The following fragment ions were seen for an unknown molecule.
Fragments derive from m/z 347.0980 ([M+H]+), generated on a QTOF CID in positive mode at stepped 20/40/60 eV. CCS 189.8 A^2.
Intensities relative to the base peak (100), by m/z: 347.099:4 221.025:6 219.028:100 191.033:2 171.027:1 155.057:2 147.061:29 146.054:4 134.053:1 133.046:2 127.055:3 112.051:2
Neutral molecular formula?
C16H15FN4O2S
Structure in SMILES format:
Cc1sc(C(=O)NCCc2n[nH]c(=O)[nH]2)cc1-c1ccc(F)cc1
